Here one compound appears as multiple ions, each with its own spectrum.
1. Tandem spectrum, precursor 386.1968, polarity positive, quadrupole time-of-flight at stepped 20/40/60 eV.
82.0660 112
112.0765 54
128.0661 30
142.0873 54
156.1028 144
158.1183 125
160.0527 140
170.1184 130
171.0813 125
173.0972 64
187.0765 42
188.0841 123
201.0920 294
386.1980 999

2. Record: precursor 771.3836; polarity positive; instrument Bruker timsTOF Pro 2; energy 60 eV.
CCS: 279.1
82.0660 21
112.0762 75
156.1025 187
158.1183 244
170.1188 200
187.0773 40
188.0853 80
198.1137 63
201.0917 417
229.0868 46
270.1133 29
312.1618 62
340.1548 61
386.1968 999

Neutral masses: 385.1895 from 386.1968 as [M+H]+; 385.1882 from 771.3836 as [2M+H]+.
1. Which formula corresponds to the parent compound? C22H27NO5
2. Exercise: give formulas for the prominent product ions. from the [M+H]+ precursor, 201.0920 C13H13O2+, 170.1184 C9H16NO2+, 160.0527 C10H8O2+, 158.1183 C8H16NO2+, 156.1028 C8H14NO2+
3. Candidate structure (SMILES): c12cc(OCC(=O)N3CCC(C(=O)OCC)CC3)ccc1oc1c2CCCC1
